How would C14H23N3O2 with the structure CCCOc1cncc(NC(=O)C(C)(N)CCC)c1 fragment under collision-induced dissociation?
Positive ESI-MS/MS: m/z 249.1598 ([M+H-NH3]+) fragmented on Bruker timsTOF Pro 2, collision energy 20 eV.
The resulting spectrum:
{{249.160, 100} [C14H21N2O2+] {207.113, 73} [C11H15N2O2+] {137.035, 11} [C6H5N2O2+] {179.083, 10} [C9H11N2O2+] {111.055, 8} [C5H7N2O+] {112.040, 3} {136.076, 2} [C8H10NO+]}
